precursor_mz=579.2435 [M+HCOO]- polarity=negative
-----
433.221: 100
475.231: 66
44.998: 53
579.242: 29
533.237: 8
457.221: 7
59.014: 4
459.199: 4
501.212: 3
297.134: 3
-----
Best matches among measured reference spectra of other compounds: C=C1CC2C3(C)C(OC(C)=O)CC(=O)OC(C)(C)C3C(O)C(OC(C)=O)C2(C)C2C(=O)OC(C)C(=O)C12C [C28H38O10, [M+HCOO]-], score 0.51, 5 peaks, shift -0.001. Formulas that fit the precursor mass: C28H38O10 (-2.2 ppm), C19H38Cl2F6N6 (+2.6 ppm), C27H38F4O4S (+4.9 ppm); 173 CHNOPSFCl formulas within 5 ppm. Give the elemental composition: C28H38O10. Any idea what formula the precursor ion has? C29H39O12-. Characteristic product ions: 59.014 = acetate or sugar cross-ring ion. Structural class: Lipids and lipid-like molecules > Steroids and steroid derivatives > Steroid lactones. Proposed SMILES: O(C)C(=O)C1(C)OC(=O)C2C(C)(C(=C)CC3C4(C)C(O)CC(=O)C(C)(C)C4C(O)C(OC(C)=O)C23C)C1=O. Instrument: Orbitrap ID-X. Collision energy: NCE 15%.
